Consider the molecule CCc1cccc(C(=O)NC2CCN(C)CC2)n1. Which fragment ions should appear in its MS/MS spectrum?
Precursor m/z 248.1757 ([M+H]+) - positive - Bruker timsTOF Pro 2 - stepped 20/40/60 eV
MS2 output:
(70.066) 7
(77.039) 2
(79.055) 4
(96.082) 5
(98.097) 73
(106.066) 6
(133.077) 3
(217.134) 4
(248.177) 100
